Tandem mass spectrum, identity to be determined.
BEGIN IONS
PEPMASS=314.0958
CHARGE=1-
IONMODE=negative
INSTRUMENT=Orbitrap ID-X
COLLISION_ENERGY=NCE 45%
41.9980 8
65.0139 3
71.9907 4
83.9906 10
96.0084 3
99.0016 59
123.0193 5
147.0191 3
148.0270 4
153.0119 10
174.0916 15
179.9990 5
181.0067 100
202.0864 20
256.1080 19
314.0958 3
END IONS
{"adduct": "[M-H]-", "formula": "C16H17N3O2S", "smiles": "Cc1cc(C)cc(N2CC(C(=O)Nc3nccs3)CC2=O)c1"}
